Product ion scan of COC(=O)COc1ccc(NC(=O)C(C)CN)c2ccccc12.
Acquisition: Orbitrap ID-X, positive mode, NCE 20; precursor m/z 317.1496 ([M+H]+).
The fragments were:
abundant (30-100%): 232.0968 [C13H14NO3+]
less abundant (5-30%): 158.0601 [C10H8NO+] 172.0758 [C11H10NO+]
low abundance (0-5%): 159.0679 [C10H9NO+] 200.0707 [C12H10NO2+] 270.1128 [C16H16NO3+] 317.1499 [C17H21N2O4+]
